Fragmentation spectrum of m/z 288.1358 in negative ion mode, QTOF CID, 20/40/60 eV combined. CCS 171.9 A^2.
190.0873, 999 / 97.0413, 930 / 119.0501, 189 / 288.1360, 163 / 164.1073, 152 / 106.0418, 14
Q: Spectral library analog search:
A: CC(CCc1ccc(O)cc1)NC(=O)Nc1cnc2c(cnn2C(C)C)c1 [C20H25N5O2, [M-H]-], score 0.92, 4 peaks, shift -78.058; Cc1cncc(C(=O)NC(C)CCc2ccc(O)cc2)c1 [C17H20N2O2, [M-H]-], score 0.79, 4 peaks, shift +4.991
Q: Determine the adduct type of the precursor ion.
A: [M-H]-
Q: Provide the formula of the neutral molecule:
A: C15H19N3O3
Q: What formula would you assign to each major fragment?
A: 190.0873 C11H12NO2-, 119.0501 C8H7O-, 97.0413 C4H5N2O-
Q: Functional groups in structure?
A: phenol; urea; benzene ring
Q: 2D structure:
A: C(Cc1ccc(O)cc1)C(C)NC(=O)Nc1cc(C)no1
Q: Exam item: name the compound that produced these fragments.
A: 1-[4-(4-hydroxyphenyl)butan-2-yl]-3-(3-methyl-1,2-oxazol-5-yl)urea
